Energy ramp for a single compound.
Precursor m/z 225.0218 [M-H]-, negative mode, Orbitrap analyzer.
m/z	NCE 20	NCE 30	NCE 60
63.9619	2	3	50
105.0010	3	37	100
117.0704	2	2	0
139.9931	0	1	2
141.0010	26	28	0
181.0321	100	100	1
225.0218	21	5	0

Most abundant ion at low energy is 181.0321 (C9H9O2S-); at high energy it is 105.0010 (C3H5O2S-).
Fragments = 181.0321 C9H9O2S-, 141.0010 C6H5O2S-, 105.0010 C3H5O2S-, 63.9619 O2S-
Formula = C10H10O4S
Smiles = O=C(O)c1ccc(S(=O)(=O)C2CC2)cc1
